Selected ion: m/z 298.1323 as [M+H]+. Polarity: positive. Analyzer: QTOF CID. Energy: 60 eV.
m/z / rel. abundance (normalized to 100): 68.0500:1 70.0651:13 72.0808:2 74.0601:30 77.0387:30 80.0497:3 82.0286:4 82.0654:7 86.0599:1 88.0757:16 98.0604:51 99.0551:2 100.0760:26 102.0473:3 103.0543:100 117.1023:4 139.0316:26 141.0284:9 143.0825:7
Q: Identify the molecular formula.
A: C14H20ClN3O2
Q: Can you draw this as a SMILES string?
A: O=C(NCCc1cccc(Cl)c1)NCC1CNCCO1
Q: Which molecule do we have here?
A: 3-[2-(3-chlorophenyl)ethyl]-1-[(morpholin-2-yl)methyl]urea
